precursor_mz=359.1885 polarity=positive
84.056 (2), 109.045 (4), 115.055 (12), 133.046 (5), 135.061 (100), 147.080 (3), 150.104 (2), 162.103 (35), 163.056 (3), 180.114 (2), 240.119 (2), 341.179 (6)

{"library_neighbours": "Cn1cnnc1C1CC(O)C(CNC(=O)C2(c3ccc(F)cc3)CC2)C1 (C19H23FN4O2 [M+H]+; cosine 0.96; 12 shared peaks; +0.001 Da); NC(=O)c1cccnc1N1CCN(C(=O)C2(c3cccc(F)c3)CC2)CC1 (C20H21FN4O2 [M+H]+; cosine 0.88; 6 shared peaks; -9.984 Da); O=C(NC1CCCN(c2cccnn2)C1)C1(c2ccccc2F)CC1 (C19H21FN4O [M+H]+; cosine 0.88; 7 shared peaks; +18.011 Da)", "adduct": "[M+H]+", "formula": "C19H23FN4O2", "diagnostic_ions": "109.045 = fluorobenzyl", "smiles": "Cn1cnnc1C1CC(O)C(CNC(=O)C2(c3cccc(F)c3)CC2)C1", "instrument": "Bruker timsTOF Pro 2", "collision_energy": "40 eV", "ccs": "187.5"}
